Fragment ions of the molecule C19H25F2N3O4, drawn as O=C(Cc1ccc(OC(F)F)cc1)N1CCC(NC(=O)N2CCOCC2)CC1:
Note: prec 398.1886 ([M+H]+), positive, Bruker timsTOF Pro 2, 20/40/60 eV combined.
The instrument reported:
84.082 10, 88.077 70, 107.050 23, 114.056 18,
127.087 28, 157.047 27, 267.131 10, 268.115 4,
311.121 100, 358.176 5, 398.189 69
Ion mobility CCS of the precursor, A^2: 195.0
